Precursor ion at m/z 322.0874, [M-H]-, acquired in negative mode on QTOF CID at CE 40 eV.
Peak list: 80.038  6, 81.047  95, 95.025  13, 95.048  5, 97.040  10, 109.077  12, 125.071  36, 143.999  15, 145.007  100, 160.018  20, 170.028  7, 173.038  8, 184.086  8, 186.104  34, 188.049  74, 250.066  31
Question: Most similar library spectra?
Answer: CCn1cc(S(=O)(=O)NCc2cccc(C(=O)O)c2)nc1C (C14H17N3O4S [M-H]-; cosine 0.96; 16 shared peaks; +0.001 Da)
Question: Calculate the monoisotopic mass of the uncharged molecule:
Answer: 323.0940
Question: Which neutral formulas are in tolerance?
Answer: C14H17N3O4S (+2.2 ppm), C9H15ClF5N5 (+3.3 ppm), C8H20Cl2FN5O3 (+6.0 ppm), C15H18FN3S2 (+6.4 ppm); 65 CHNOPSFCl formulas within 10 ppm
Question: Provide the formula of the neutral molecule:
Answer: C14H17N3O4S
Question: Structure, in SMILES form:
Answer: CCn1cc(S(=O)(=O)NCc2ccc(C(=O)O)cc2)nc1C
Question: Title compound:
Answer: 4-[(1-ethyl-2-methyl-1H-imidazole-4-sulfonamido)methyl]benzoic acid
